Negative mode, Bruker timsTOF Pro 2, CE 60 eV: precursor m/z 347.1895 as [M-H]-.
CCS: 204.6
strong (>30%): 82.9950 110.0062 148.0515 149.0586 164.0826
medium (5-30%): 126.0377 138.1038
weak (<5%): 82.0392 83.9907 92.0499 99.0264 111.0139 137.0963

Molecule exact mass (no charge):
348.1984
Which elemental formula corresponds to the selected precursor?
C18H27N4OS-
Assign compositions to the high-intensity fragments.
164.0826 C8H10N3O-; 110.0062 C5H4NS-; 82.9950 C4H3S-
Give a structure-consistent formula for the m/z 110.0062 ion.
C5H4NS-
Which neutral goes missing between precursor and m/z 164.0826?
C10H17NS
Neutral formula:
C18H28N4OS
DBE:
7
Please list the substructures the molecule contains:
urea; thiophene; pyrazole
Name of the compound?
1-(1,3-di-tert-butyl-1H-pyrazol-5-yl)-3-methyl-3-[(thiophen-2-yl)methyl]urea
Proposed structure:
CN(Cc1cccs1)C(=O)Nc1cc(C(C)(C)C)nn1C(C)(C)C
